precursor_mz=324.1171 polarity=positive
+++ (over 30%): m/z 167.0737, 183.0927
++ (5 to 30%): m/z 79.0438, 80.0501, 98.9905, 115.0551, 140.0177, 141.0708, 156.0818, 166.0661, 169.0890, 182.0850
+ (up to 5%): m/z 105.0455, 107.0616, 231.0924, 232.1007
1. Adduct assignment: [M+H]+
2. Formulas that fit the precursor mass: C18H17N3OS (+1.8 ppm), C11H21ClF3NO4 (-4.0 ppm), C11H18FN3O7 (-9.5 ppm); 54 CHNOPSFCl formulas within 10 ppm
3. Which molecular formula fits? C18H17N3OS
4. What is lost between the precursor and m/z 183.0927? C6H7NOS
5. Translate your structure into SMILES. Cc1nc(C(=O)NC(c2ccccc2)c2ccncc2)c(C)s1
6. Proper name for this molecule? 2,5-dimethyl-N-[phenyl(pyridin-4-yl)methyl]-1,3-thiazole-4-carboxamide
7. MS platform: Bruker timsTOF Pro 2
8. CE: 60 eV
9. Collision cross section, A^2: 185.3
